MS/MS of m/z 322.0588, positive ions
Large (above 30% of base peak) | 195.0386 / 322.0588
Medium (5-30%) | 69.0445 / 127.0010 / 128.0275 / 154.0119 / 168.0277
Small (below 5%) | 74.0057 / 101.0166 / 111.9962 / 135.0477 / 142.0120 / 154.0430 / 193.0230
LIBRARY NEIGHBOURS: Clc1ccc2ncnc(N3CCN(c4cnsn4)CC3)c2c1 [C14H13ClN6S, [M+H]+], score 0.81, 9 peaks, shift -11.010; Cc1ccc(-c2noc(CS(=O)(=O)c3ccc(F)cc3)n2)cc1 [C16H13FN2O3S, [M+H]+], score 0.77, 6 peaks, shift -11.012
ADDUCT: [M+H]+
NEUTRAL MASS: 321.0518
CANDIDATE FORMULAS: C13H12FN5S2 (-0.9 ppm), C10H16ClF3NO3P (+2.1 ppm), C8H16FNO9S (-4.5 ppm); 36 CHNOPSFCl formulas within 5 ppm
FORMULA: C13H12FN5S2
SMILES: Fc1ccc2nc(N3CCN(c4cnsn4)CC3)sc2c1
INSTRUMENT: Orbitrap ID-X
COLLISION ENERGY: merged NCE 20/60
